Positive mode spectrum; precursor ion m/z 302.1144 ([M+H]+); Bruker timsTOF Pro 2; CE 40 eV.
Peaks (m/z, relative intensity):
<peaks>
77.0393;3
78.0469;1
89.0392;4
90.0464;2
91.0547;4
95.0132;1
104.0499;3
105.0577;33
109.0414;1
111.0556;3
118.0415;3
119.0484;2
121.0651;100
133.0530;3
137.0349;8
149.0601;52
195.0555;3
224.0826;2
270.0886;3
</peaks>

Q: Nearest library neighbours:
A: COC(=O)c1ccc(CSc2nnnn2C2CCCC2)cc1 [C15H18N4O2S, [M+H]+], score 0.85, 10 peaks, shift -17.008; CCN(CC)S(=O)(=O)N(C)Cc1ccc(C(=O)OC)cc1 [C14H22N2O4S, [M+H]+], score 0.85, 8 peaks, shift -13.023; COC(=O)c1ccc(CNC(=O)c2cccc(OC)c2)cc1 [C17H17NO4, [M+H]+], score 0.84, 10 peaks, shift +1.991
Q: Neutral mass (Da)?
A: 301.1063
Q: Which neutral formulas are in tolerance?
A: C9H21Cl2N5O2 (-0.4 ppm), C15H15N3O4 (+2.9 ppm), C16H16FN3S (+7.4 ppm), C12H16F5NO2 (-10.0 ppm); 39 CHNOPSFCl formulas within 10 ppm
Q: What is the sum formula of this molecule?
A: C15H15N3O4
Q: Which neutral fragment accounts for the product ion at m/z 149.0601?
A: C6H7N3O2
Q: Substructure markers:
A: 91.0547 = benzyl/tropylium, 77.0393 = phenyl
Q: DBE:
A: 10
Q: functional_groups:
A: ester, amide, methoxy, benzene ring
Q: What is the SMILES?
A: COC(=O)c1ccc(CNC(=O)c2ccc(=O)n(C)n2)cc1
Q: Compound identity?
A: methyl 4-{[(1-methyl-6-oxo-1,6-dihydropyridazin-3-yl)formamido]methyl}benzoate
